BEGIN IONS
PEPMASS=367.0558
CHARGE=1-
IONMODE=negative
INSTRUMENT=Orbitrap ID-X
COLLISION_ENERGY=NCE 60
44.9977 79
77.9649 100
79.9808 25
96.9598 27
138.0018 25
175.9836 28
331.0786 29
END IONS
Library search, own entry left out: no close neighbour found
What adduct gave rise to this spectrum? [M+Cl]-
Neutral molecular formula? C13H20N2O4S2
Ion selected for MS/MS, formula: C13H20ClN2O4S2-
Please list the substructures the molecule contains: amide; sulfonamide; thiophene
Structure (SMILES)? Cc1cc(S(N)(=O)=O)sc1C(=O)N(C)CC1CCCOC1
